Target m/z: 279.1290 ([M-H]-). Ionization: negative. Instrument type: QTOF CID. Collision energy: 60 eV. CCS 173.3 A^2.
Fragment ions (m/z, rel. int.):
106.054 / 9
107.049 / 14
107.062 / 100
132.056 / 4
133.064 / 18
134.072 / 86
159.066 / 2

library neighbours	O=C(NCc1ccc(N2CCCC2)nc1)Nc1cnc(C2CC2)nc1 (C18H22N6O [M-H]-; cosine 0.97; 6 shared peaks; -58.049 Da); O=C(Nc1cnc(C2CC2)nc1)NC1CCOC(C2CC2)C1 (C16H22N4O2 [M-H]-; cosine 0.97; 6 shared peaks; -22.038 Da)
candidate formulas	C13H26ClO2P (+1.4 ppm), C13H20N4OS (+1.8 ppm), C10H21FN4O2S (-2.3 ppm), C12H24O5S (+6.5 ppm); 18 CHNOPSFCl formulas within 10 ppm
formula	C13H20N4OS
precursor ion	C13H19N4OS-
smiles	CCC(CSC)NC(=O)Nc1cnc(C2CC2)nc1
name	1-(2-cyclopropylpyrimidin-5-yl)-3-[1-(methylsulfanyl)butan-2-yl]urea
